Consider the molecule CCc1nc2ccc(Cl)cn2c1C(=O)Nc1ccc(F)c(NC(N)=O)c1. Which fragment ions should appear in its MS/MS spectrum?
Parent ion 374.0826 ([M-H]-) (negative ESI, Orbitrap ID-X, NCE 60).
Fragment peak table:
41.998;431 (CNO-)
143.061;29
151.031;999 (C10H3N2-)
174.030;23 (C8H4N3O2-)
179.037;735
